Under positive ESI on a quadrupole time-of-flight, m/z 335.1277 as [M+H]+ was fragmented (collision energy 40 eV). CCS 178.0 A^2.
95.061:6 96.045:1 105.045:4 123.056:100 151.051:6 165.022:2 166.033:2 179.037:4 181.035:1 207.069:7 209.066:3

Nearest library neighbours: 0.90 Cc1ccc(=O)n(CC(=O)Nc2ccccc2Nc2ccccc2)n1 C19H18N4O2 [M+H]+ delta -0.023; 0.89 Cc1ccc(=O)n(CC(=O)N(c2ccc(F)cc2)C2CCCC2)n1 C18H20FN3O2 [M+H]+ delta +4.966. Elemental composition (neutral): C16H19ClN4O2. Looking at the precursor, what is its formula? C16H20ClN4O2+. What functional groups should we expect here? amide; aniline nitrogen; benzene ring; aryl chloride. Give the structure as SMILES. C(C)CNc1ccc(Cl)cc1NC(=O)Cn1nc(C)ccc1=O. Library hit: N-[5-chloro-2-(propylamino)phenyl]-2-(3-methyl-6-oxo-1,6-dihydropyridazin-1-yl)acetamide.
